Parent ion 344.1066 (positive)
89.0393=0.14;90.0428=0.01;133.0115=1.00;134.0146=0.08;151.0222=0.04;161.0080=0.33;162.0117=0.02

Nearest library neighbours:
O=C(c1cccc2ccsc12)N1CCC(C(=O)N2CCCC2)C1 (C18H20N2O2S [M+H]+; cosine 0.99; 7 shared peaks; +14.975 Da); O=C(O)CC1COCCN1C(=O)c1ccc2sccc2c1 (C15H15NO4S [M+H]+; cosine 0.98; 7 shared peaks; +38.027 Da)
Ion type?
[M+H]+
Provide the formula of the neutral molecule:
C17H17N3O3S
Note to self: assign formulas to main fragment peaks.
133.0115 C8H5S+
Inferred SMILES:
c1cc2sccc2cc1C(=O)N1CC(OC)CC1c1nc(C)no1
MS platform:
Bruker timsTOF Pro 2
CE:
60 eV
Collision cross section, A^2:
179.1
